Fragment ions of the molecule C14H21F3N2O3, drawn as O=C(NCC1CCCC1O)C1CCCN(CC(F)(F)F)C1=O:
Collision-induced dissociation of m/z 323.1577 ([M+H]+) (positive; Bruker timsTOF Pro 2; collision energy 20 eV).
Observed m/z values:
strong (>30%): 208.0586 [C8H9F3NO2+] 225.0853 [C8H12F3N2O2+] 305.1478 [C14H20F3N2O2+]
medium (5-30%): 81.0704 [C6H9+] 237.0854 [C9H12F3N2O2+] 323.1590 [C14H22F3N2O3+]
weak (<5%): 98.0969 [C6H12N+] 207.0744 [C8H10F3N2O+] 287.1372 [C14H18F3N2O+]
Ion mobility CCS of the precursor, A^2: 169.6
